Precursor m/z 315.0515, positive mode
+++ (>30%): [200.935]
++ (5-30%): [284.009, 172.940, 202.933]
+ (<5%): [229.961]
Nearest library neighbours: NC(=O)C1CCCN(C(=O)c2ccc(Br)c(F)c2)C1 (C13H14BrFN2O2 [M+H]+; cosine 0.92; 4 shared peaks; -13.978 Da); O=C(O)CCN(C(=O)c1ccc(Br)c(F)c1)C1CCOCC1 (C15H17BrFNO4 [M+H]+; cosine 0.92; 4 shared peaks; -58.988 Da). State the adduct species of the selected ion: [M+H]+. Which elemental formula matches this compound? C13H16BrFN2O. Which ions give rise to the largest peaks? 284.009 C12H12BrFNO+; 200.935 C7H3BrFO+; 172.940 C6H3BrF+. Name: 1-(5-bromo-2-fluorobenzoyl)-N-methylpiperidin-3-amine. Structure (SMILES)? CNC1CCCN(C(=O)c2cc(Br)ccc2F)C1. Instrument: Bruker timsTOF Pro 2. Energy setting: 40 eV.
